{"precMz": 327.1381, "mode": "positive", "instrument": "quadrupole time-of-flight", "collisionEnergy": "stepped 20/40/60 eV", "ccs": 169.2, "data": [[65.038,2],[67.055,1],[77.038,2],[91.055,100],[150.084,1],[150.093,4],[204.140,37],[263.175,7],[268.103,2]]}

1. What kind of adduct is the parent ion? [M+H]+
2. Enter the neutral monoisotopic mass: 326.1300
3. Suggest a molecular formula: C15H22N2O4S
4. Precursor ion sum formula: C15H23N2O4S+
5. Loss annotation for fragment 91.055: C8H16N2O4S
6. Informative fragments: 91.055 = benzyl/tropylium
7. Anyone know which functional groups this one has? amide; sulfonamide; benzene ring
8. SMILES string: NC(=O)CC(NS(=O)(=O)Cc1ccccc1)C1CCOCC1
9. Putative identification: 3-(oxan-4-yl)-3-(phenylmethanesulfonamido)propanamide
